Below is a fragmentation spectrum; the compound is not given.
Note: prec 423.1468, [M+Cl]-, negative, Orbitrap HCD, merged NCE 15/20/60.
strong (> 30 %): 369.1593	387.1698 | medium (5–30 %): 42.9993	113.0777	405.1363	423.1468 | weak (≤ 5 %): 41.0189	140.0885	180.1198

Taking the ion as [M+Cl]-, the neutral mass is 423.1468 - 34.9694 = 388.1774 Da.
The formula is C17H24BF3N2O4 (-1.9 ppm, RDBE 6).
Assigned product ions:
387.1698 C17H23BF3N2O4-, loss of hydrogen chloride (ClH)
369.1593 C17H21BF3N2O3-, loss of ClH3O
140.0885 C6H11BNO2-, loss of C11H13ClF3NO2
113.0777 C5H10BO2-, loss of C12H14ClF3N2O2
42.9993 BO2-, loss of C17H24ClF3N2O2
Annotated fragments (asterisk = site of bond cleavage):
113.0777 *C(CC(C)C)B(O)O
These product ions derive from CC(C)CC(NC(=O)C(C)(C)NC(=O)c1ccccc1C(F)(F)F)B(O)O, molecular formula C17H24BF3N2O4.
